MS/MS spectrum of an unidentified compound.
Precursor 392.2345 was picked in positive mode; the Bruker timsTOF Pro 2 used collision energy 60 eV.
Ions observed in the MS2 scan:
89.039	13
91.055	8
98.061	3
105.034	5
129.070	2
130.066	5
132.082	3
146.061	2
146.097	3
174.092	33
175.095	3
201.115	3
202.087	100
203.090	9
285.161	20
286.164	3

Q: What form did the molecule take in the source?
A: [M+H]+
Q: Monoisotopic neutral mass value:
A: 391.2260
Q: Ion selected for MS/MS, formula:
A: C24H30N3O2+
Q: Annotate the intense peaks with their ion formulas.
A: 285.161 C17H21N2O2+, 202.087 C12H12NO2+, 174.092 C11H12NO+, 130.066 C9H8N+, 105.034 C7H5O+, 98.061 C5H8NO+, 91.055 C7H7+, 89.039 C7H5+
Q: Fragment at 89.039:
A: C7H5+
Q: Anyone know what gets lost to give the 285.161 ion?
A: C7H9N
Q: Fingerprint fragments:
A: 105.034 = benzoyl; 91.055 = benzyl/tropylium
Q: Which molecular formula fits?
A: C24H29N3O2
Q: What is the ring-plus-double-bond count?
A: 12
Q: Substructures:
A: amide, lactam, aniline nitrogen, benzene ring, pyrrolidine
Q: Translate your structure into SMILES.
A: CN(CC1CCCN1C(=O)c1ccc(CN2CCCC2=O)cc1)c1ccccc1
